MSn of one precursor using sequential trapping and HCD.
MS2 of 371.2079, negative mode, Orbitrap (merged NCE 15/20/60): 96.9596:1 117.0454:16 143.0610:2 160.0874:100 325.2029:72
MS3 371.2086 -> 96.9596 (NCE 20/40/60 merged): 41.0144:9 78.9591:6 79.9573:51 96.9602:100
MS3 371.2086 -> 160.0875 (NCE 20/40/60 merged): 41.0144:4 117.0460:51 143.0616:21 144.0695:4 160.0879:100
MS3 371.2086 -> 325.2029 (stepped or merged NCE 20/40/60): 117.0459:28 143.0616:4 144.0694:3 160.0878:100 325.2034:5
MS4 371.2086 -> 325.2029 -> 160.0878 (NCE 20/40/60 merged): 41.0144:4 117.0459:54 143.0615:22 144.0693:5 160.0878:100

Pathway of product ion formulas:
C20H27N4O3- -(C11H17NO3)-> C9H10N3-
C20H27N4O3- -(CH2O2)-> C19H25N4O- -(C10H15NO)-> C9H10N3-
ADDUCT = [M+HCOO]-
FORMULA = C19H26N4O
SMILES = C1(NC(=O)NC(C)c2nc3ccccc3[nH]2)CCC2CCCC2C1
